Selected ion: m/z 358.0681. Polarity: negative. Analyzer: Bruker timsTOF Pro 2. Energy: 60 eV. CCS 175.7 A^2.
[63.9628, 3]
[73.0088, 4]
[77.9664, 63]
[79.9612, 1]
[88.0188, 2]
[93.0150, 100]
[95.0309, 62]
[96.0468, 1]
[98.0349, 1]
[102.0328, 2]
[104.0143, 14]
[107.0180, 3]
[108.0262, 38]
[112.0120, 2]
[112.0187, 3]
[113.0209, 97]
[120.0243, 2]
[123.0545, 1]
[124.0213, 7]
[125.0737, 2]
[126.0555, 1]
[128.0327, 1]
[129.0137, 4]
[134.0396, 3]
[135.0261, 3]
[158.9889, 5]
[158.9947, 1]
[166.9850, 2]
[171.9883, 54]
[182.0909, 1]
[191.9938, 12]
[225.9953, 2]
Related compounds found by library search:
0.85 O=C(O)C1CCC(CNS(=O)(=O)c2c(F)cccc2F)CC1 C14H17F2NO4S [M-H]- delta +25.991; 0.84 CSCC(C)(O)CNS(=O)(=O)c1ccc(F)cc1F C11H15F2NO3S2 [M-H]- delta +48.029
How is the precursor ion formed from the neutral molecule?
[M-H]-
What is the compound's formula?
C14H15F2N3O4S
Inferred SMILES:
C1(c2nc(C)no2)OCCC1CNS(=O)(=O)c1ccc(F)cc1F
Chemical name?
2,4-difluoro-N-{[(2S,3S)-2-(3-methyl-1,2,4-oxadiazol-5-yl)oxolan-3-yl]methyl}benzene-1-sulfonamide
